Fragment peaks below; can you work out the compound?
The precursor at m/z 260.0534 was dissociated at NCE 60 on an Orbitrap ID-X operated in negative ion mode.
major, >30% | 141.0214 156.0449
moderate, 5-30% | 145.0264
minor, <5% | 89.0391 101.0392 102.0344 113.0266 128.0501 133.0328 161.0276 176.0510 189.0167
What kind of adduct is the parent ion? [M-H]-. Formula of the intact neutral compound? C11H10F3NO3. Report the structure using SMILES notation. CN(CC(=O)O)C(=O)c1cccc(C(F)(F)F)c1.
